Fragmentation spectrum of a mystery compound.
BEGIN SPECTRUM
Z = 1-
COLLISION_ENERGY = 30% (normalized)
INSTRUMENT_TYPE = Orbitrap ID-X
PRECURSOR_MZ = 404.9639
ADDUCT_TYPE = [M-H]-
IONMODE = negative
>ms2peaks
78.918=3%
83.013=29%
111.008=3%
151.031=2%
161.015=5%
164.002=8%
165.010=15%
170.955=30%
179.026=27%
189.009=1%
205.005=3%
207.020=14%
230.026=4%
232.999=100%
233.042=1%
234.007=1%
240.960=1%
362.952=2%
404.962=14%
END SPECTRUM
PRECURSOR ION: C17H11BrClN2O3-
FRAGMENTS: 232.999 C12H6ClO3-, 170.955 C5H4BrN2-, 164.002 C9H5ClO-, 161.015 C10H6Cl-, 83.013 C4H3O2-
DIAGNOSTIC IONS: 78.918 = bromide
FORMULA: C17H12BrClN2O3
RDBE: 12
GROUPS: lactam; ketone; benzene ring; pyridine; aryl chloride; aryl bromide
SMILES: CC(=O)C1=C(O)C(=O)N(c2ccc(Br)cn2)C1c1ccc(Cl)cc1
